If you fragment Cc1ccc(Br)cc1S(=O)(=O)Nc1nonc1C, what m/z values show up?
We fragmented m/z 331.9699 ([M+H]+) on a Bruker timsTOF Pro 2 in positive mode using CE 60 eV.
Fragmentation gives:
90.046:100[C7H6+] 89.038:63[C7H5+] 168.966:26[C7H6Br+]
